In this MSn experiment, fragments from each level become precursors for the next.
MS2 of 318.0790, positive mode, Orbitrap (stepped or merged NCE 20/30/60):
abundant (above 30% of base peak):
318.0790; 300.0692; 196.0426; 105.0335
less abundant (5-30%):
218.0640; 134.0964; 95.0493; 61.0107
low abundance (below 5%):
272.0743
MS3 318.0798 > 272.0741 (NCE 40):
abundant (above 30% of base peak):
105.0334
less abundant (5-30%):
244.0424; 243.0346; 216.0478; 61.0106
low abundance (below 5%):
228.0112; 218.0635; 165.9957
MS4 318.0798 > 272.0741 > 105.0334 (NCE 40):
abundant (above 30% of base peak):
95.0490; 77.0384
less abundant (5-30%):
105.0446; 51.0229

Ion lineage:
C16H16NO4S+ -(CH2O2)-> C15H14NO2S+ -(C8H9NOS)-> C7H5O+
{"adduct": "[M+H]+", "formula": "C16H15NO4S", "smiles": "O=C(O)CC1CC(C(=O)c2ccccc2)=C2SCCN2C1=O"}
